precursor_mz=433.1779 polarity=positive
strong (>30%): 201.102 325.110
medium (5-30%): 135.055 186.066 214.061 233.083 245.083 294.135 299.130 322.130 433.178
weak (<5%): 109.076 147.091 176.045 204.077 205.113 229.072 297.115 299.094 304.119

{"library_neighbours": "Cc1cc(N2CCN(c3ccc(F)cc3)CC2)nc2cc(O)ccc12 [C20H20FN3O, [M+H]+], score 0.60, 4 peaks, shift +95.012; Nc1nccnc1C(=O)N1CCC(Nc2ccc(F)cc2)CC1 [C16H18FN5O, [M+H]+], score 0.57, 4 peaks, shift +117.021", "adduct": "[M+H]+", "candidate_formulas": "C23H21FN6O2 (-0.9 ppm), C18H30ClN4O4P (+3.0 ppm), C16H27F3N2O8 (-3.1 ppm), C18H29F5N2S2 (+3.2 ppm); 94 CHNOPSFCl formulas within 5 ppm", "formula": "C23H21FN6O2", "precursor_ion": "C23H22FN6O2+", "smiles": "Cc1cccc(NC(=O)C2CCCN(c3ncnc4onc(-c5ccc(F)cc5)c34)C2)n1", "instrument": "Orbitrap ID-X", "collision_energy": "NCE 30%"}
